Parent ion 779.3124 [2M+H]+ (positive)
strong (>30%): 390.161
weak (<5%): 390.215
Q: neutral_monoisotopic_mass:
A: 389.1522
Q: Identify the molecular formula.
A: C18H23N5O3S
Q: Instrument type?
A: Bruker timsTOF Pro 2
Q: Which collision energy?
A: 40 eV
Q: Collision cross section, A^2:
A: 265.9
